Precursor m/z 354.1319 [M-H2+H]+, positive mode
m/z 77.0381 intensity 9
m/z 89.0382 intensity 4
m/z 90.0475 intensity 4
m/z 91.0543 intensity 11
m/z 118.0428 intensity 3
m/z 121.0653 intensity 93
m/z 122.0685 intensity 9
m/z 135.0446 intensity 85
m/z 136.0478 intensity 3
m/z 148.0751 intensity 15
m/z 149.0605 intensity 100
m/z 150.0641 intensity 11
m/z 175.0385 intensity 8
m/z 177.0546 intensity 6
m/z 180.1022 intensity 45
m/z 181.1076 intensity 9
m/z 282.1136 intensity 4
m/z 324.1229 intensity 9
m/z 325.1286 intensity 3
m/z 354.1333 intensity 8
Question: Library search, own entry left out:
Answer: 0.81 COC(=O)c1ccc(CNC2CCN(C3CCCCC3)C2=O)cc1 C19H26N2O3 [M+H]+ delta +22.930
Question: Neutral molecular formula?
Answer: C20H21NO5
Question: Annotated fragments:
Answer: 324.1229 C19H18NO4+; 180.1022 C10H14NO2+; 149.0605 C9H9O2+; 148.0751 C9H10NO+; 135.0446 C8H7O2+; 121.0653 C8H9O+; 91.0543 C7H7+; 77.0381 C6H5+
Question: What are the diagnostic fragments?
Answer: 135.0446 = methylenedioxybenzyl or methoxybenzoyl; 91.0543 = benzyl/tropylium; 77.0381 = phenyl
Question: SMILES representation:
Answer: C(Cc1ccc2c(c1)OCO2)C(=O)N(C)Cc1ccc(C(=O)OC)cc1
Question: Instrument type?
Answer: Bruker timsTOF Pro 2
Question: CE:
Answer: stepped 20/40/60 eV
Question: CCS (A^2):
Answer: 192.8
